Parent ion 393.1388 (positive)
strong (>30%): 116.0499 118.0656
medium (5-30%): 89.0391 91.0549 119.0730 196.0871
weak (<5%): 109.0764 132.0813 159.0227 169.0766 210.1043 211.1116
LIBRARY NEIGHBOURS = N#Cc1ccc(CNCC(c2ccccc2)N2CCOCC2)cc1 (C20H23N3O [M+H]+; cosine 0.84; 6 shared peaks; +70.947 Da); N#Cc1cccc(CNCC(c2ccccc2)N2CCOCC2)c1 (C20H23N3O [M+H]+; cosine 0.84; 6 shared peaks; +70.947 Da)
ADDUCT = [M+H]+
FORMULA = C21H20N4O2S
DIAGNOSTIC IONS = 91.0549 = benzyl/tropylium
SMILES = Cc1nn(Cc2ccc(C#N)cc2)c(C)c1S(=O)(=O)N1CCc2ccccc21
INSTRUMENT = Bruker timsTOF Pro 2
COLLISION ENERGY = 60 eV
CCS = 194.3
